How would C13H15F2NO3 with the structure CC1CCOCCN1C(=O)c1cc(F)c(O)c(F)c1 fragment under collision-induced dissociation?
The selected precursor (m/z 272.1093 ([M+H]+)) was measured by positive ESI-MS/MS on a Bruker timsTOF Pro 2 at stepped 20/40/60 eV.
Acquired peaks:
- major (> 30 %): 157.0109
- moderate (5–30 %): 101.0206 116.1079 129.0156 200.0526 272.1103
- minor (≤ 5 %): 75.0047 218.0630
Collision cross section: 156.7
